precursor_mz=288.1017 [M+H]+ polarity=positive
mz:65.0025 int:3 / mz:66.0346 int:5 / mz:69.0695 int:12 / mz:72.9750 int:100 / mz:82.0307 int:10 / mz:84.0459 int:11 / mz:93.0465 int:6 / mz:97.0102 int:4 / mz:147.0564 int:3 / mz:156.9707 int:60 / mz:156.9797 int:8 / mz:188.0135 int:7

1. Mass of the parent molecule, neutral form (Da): 287.0940
2. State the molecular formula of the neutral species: C11H17N3O4S
3. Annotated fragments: 188.0135 C5H6N3O3S+; 156.9707 C4HN2O3S+; 69.0695 C5H9+
4. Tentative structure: COC(=O)c1cc(S(=O)(=O)N(C)C(C)C2CC2)[nH]n1
5. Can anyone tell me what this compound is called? methyl 5-[(1-cyclopropylethyl)(methyl)sulfamoyl]-1H-pyrazole-3-carboxylate
6. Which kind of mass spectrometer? Bruker timsTOF Pro 2
7. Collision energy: 60 eV
8. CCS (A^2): 161.3
